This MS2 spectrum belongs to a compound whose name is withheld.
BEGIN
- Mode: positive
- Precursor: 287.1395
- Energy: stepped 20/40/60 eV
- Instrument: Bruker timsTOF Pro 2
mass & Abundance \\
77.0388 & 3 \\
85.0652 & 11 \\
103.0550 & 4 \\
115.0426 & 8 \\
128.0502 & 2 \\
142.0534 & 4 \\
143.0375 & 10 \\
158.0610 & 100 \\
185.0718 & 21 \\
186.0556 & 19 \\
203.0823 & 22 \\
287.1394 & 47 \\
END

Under [M+H]+, neutral M equals 287.1395 - 1.0073 = 286.1322 Da.
Got 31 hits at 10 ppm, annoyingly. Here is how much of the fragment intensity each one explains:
C8H20ClFN6O2 +0.7 ppm, 65%
C7H20FN6O3P +1.3 ppm, 92%
C16H18N2O3 +1.7 ppm, 100%
C8H22N4O5S +4.0 ppm, 93%
C9H15FN8O2 +7.1 ppm, 99%
Result: C16H18N2O3 (+1.7 ppm, RDBE 9). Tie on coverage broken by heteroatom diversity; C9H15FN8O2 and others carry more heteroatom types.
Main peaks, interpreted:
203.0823 C11H11N2O2+, loss of C5H8O
186.0556 C11H8NO2+, loss of C5H11NO
185.0718 C11H9N2O+, loss of C5H10O2
158.0610 C10H8NO+, loss of C6H11NO2
143.0375 C9H5NO+, loss of C7H14NO2
115.0426 C8H5N+, loss of C8H14NO3
85.0652 C5H9O+, loss of C11H10N2O2
Verdict: 6-methoxy-N-(3-methyloxolan-3-yl)quinoline-2-carboxamide, formula C16H18N2O3, SMILES COc1ccc2nc(C(=O)NC3(C)CCOC3)ccc2c1.
